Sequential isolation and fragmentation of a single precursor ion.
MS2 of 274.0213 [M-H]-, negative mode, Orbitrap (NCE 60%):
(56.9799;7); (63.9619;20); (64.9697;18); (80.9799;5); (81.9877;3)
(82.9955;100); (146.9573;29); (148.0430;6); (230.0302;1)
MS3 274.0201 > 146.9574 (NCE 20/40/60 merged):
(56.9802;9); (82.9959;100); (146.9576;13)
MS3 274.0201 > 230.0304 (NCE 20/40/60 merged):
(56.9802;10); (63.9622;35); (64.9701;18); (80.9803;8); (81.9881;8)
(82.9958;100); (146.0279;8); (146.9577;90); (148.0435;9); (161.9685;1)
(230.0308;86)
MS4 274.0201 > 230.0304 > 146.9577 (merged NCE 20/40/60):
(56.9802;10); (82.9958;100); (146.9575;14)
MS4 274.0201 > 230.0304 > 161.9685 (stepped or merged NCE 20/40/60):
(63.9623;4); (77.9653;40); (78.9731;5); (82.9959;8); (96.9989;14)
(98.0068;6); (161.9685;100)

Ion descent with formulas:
C10H12NO4S2- -(C6H9NO2)-> C4H3O2S2-
C10H12NO4S2- -(CO2)-> C9H12NO2S2- -(C5H9N)-> C4H3O2S2-
C10H12NO4S2- -(CO2)-> C9H12NO2S2- -(C5H8)-> C4H4NO2S2-
Proposed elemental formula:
C10H13NO4S2
Any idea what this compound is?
4-(piperidine-1-sulfonyl)thiophene-2-carboxylic acid
Suggested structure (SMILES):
O=C(O)c1cc(S(=O)(=O)N2CCCCC2)cs1
